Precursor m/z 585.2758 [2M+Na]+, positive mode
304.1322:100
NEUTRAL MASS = 281.1427
FORMULA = C15H20FNO3
INSTRUMENT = Bruker timsTOF Pro 2
COLLISION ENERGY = 20 eV
CCS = 230.5
